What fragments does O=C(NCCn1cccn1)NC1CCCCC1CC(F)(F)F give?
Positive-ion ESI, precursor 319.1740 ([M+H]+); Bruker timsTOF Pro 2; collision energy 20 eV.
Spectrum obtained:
95.061;2 / 112.087;87 / 138.067;100 / 182.116;38 / 251.137;40 / 319.175;19.
